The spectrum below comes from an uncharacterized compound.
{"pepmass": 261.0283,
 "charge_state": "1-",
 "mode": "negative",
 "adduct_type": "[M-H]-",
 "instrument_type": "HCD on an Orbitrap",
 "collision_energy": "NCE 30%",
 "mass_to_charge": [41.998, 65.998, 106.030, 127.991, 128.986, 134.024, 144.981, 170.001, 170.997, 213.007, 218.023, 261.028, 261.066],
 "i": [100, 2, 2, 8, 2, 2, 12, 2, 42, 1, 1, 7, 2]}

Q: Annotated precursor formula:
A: C9H10ClN2O5-
Q: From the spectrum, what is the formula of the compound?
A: C9H11ClN2O5
Q: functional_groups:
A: alcohol, pyrimidine, aryl chloride
Q: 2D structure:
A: O=c1[nH]c(=O)n(C2CC(O)C(CO)O2)cc1Cl
Q: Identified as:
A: 5-Chloro-2'-deoxyuridine
